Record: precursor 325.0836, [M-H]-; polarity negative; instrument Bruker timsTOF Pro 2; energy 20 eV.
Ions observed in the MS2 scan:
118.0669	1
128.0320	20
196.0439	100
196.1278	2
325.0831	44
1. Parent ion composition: C15H15F2N2O2S-
2. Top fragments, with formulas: 196.0439 C9H10NO2S-, 128.0320 C6H4F2N-
3. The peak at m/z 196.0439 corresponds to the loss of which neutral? C6H5F2N
4. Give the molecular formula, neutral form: C15H16F2N2O2S
5. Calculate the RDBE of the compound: 8
6. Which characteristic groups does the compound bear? aniline nitrogen; sulfonamide; benzene ring; aryl fluoride
7. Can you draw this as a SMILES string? c1(NS(C)(=O)=O)ccc(C(C)Nc2ccc(F)c(F)c2)cc1
